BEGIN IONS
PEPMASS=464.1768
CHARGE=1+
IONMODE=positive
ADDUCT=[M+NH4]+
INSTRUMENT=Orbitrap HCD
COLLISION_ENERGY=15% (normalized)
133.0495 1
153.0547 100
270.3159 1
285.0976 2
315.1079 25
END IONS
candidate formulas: C22H27N2O4PS (+0.1 ppm), C14H29ClFN6O3PS (-0.5 ppm), C19H26O12 (+1.2 ppm), C18H22ClF3N6O2 (-3.4 ppm); 134 CHNOPSFCl formulas within 5 ppm
formula: C19H26O12
fragments: 315.1079 C14H19O8+, 153.0547 C8H9O3+
smiles: CC(=O)c1ccc(OC2OCC(O)C(O)C2OC2(CO)OC(CO)C(O)C2O)c(O)c1
